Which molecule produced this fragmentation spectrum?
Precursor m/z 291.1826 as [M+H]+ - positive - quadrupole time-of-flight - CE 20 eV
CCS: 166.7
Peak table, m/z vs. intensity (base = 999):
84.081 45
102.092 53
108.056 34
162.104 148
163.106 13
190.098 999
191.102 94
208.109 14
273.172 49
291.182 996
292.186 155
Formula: C15H22N4O2
Smiles: O=C(C1CCN(c2cnccn2)CC1)N1CCCC1CO
Name: [(2R)-1-[1-(pyrazin-2-yl)piperidine-4-carbonyl]pyrrolidin-2-yl]methanol
